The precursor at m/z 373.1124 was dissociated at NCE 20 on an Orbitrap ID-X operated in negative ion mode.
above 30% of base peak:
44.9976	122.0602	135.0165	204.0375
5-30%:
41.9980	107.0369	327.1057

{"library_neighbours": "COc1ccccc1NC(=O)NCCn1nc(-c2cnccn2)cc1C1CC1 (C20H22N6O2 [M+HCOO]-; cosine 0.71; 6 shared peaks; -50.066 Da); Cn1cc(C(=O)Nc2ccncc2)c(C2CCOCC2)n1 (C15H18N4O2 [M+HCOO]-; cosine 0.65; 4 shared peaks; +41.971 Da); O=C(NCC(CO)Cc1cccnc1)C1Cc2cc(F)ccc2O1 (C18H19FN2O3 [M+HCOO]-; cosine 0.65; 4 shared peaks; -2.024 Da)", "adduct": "[M+HCOO]-", "formula": "C14H15F3N4O2", "precursor_ion": "C15H16F3N4O4-", "diagnostic_ions": "41.9980 = cyanate", "smiles": "COc1cccc(NC(=O)NCCn2ccc(C(F)(F)F)n2)c1"}
